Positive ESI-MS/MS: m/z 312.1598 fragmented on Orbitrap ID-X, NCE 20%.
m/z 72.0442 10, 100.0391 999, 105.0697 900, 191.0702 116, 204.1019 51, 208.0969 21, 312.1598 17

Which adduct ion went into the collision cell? [M+H]+. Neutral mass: 311.1521. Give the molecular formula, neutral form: C19H21NO3. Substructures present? ester, amide, benzene ring. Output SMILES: Cc1ccc(OC(=O)CCC(=O)NC(C)c2ccccc2)cc1.
